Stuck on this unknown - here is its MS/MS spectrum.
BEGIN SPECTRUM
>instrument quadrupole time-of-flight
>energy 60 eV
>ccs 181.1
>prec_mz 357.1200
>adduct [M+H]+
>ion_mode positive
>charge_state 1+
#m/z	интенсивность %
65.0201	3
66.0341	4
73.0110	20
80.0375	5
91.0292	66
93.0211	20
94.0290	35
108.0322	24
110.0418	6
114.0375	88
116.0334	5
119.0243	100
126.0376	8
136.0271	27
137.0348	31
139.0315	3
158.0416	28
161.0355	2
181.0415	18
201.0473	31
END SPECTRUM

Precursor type [M+H]+; M(neutral) = 357.1200 - 1.0073 = 356.1127 Da.
Mass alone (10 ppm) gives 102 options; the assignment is C15H18F2N4O2S, error +2.4 ppm, RDBE 8.
Fragment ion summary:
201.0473 C8H7F2N2O2+, loss of C7H12N2S
158.0416 C7H6F2NO+, loss of C8H13N3OS
137.0348 C6H5N2O2+, loss of C9H14F2N2S
119.0243 C6H3N2O+, loss of C9H16F2N2OS
114.0375 C5H8NS+, loss of C10H11F2N3O2
94.0290 C5H4NO+, loss of C10H15F2N3OS
91.0292 C5H3N2+, loss of C10H16F2N2O2S
Fragment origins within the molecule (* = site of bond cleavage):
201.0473 *C(=O)Nc1cccc(OCC(F)F)n1
158.0416 *c1cccc(OCC(F)F)n1
137.0348 *Oc1cccc(NC(*)=O)n1
119.0243 *C(=O)Nc1cccc(*)n1
Formula C15H18F2N4O2S - structure Cc1cnc(CCN(C)C(=O)Nc2cccc(OCC(F)F)n2)s1.
